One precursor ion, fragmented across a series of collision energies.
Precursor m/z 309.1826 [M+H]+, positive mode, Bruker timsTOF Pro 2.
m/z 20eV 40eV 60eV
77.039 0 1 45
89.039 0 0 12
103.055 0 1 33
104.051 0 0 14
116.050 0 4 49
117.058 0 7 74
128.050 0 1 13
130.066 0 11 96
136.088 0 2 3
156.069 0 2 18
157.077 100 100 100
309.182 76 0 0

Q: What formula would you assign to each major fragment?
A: 157.077 C10H9N2+, 156.069 C10H8N2+, 128.050 C9H6N+, 77.039 C6H5+
Q: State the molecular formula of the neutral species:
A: C17H20N6
Q: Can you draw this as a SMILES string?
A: Cc1nc2n(n1)CC(NCc1ccn(-c3ccccc3)n1)CC2
